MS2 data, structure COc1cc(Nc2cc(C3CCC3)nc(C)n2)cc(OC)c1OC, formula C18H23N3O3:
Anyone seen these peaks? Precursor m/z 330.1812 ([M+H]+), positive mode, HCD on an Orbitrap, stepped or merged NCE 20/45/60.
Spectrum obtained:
strong (>30%): 330.1807 [C18H24N3O3+] 302.1502 [C16H20N3O3+]
medium (5-30%): 286.1190 [C15H16N3O3+] 272.1031 [C14H14N3O3+] 268.1081 [C15H14N3O2+] 241.1209
weak (<5%): 269.1522 269.1161 256.1081 [C14H14N3O2+] 240.1130 [C14H14N3O+] 213.1260 [C13H15N3+] 212.1182 [C13H14N3+]
